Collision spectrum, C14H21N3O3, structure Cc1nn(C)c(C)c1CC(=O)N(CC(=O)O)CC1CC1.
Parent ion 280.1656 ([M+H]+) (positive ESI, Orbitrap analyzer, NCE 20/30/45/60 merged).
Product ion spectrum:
(55.054, 13), (56.049, 7), (82.065, 8), (123.092, 100), (130.086, 3), (151.087, 10), (169.097, 26), (280.166, 79)
